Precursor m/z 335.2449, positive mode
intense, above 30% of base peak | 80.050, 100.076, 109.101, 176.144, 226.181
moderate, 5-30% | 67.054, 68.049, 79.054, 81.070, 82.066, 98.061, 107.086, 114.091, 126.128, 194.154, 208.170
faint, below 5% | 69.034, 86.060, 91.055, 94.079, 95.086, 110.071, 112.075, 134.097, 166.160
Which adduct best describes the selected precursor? [M+H]+
exact_mass_neutral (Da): 334.2369
Elemental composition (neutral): C18H30N4O2
Tentative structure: COC1CC(c2nnc3n2CCC3)N(CC2(O)CCC(C)CC2)C1
Which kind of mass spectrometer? Bruker timsTOF Pro 2
Energy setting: 60 eV
CCS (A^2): 184.1
